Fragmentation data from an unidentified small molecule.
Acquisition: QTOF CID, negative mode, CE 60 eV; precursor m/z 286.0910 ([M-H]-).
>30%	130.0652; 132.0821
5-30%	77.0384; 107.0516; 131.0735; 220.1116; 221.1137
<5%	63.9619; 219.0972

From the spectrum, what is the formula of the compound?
C16H17NO2S
Structure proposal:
Cc1ccc(S(=O)(=O)Nc2ccc3c(c2)CCC3)cc1
Compound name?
N-(2,3-dihydro-1H-inden-5-yl)-4-methylbenzene-1-sulfonamide
